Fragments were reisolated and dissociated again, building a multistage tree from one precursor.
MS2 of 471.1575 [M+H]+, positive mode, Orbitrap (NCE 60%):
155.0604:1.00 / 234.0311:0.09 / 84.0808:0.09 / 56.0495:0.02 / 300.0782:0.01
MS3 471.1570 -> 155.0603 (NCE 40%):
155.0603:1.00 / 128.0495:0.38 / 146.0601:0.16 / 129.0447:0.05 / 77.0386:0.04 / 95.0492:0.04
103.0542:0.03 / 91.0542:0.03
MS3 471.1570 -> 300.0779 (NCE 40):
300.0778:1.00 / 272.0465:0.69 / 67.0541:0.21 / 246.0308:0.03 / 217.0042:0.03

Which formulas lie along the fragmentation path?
C23H22F3N6S+ -(C13H15F3N4S)-> C10H7N2+
C23H22F3N6S+ -(C10H9N3)-> C13H13F3N3S+
{"formula": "C23H21F3N6S", "smiles": "C(c1cc2c(NC3CCN(Cc4ccc5[nH]c(C#N)cc5c4)CC3)ncnc2s1)C(F)(F)F"}
